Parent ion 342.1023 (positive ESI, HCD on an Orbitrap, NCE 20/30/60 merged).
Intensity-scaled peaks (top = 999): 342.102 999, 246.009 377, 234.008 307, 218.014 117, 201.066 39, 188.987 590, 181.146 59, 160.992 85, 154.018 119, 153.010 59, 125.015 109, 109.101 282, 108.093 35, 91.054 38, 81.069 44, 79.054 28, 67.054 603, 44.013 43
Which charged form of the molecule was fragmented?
[M+H]+
Neutral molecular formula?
C17H21Cl2NO2
What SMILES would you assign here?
CC(Oc1ccc(Cl)cc1Cl)C(=O)NCCC1=CCCCC1
